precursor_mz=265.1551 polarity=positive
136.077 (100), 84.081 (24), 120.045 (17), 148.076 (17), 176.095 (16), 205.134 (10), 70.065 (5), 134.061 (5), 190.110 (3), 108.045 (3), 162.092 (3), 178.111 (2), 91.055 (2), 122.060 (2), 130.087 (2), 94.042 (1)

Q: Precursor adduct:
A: [M+H]+
Q: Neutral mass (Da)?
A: 264.1474
Q: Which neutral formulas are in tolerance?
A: C14H20N2O3 (+1.6 ppm), C7H17FN8O2 (+7.5 ppm), C12H17FN6 (-7.8 ppm); 12 CHNOPSFCl formulas within 10 ppm
Q: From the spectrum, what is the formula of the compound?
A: C14H20N2O3
Q: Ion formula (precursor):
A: C14H21N2O3+
Q: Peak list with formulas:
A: 176.095 C10H12N2O+; 148.076 C9H10NO+; 136.077 C8H10NO+; 120.045 C7H6NO+; 84.081 C5H10N+
Q: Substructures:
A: ester; phenol; methoxy; tertiary amine; aniline nitrogen; benzene ring; piperazine
Q: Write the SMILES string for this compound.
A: COC(=O)C(C)N1CCN(c2ccc(O)cc2)CC1
Q: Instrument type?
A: Bruker timsTOF Pro 2
Q: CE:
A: 40 eV
Q: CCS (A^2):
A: 161.2
